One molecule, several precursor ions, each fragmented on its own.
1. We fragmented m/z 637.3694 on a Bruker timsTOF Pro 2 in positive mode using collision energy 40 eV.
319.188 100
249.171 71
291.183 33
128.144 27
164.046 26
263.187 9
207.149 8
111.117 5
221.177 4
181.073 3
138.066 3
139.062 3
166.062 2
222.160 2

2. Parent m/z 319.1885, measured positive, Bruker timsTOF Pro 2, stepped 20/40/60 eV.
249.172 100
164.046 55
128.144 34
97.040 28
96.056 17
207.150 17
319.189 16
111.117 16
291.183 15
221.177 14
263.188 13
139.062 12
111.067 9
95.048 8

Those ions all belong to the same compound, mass 318.1811 from 637.3694 as [2M+H]+; 318.1812 from 319.1885 as [M+H]+.
Q: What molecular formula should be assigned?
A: C15H22N6O2
Q: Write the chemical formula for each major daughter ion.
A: from the [2M+H]+ precursor, 319.188 C15H23N6O2+, 128.144 C8H18N+, 111.117 C8H15+
Q: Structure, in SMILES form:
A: Cc1nc(Cn2cc(C(=O)NCC3(C)CCCCC3)nn2)no1
